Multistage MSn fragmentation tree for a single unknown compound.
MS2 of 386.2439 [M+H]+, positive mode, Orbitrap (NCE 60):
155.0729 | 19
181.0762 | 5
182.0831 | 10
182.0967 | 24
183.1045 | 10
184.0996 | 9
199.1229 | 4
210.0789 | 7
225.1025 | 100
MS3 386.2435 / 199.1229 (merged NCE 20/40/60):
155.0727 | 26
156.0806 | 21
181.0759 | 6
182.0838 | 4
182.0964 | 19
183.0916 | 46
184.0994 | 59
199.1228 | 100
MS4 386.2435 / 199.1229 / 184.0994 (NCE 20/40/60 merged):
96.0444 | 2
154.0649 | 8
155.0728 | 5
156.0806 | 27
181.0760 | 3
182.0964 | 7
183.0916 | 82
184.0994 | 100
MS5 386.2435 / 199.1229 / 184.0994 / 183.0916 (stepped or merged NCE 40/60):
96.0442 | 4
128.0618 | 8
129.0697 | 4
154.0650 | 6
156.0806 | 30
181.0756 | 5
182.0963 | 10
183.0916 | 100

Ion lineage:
C22H32N3O3+, minus C9H17NO3 gives C13H15N2+, minus CH3 gives C12H12N2+, minus H gives C12H11N2+
1. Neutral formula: C22H31N3O3
2. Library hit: 3-(1,4-dihydroxy-5,5-dimethylhexan-2-yl)-1-{1-[4-(pyridin-4-yl)phenyl]ethyl}urea
3. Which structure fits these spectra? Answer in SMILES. C(=O)(NC(CO)CC(O)C(C)(C)C)NC(C)c1ccc(-c2ccncc2)cc1
